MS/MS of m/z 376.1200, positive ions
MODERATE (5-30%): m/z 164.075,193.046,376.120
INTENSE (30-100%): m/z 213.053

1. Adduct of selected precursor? [M+H]+
2. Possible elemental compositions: C17H20F3NO3S (+3.0 ppm), C15H22F5NS2 (+3.6 ppm), C14H20Cl2FN7 (-3.7 ppm), C13H19FN5O5P (+5.2 ppm), C14H16F3N5O4 (-7.2 ppm); 106 CHNOPSFCl formulas within 10 ppm
3. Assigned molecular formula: C17H20F3NO3S
4. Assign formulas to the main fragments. 213.053 C11H8F3O+; 193.046 C11H7F2O+; 164.075 C6H14NO2S+
5. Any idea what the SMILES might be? CCN(C(=O)C1CC1c1ccccc1C(F)(F)F)C1CCS(=O)(=O)C1
6. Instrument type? Bruker timsTOF Pro 2
7. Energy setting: 20 eV
8. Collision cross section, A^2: 179.4
